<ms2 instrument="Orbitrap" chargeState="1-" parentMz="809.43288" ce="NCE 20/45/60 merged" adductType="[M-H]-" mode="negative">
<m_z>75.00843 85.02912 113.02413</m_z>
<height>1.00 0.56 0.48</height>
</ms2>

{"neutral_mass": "810.4402", "formula": "C42H66O15", "np_class": "Terpenoids; Triterpenoids; Oleanane triterpenoids", "smiles": "CC1(CO)CCC2(C(=O)OC3OC(CO)C(O)C(O)C3O)CCC3(C)C(=CCC4C5(C)CCC(OC6OC(C(=O)O)C(O)C(O)C6O)C(C)(C)C5CCC43C)C2C1"}
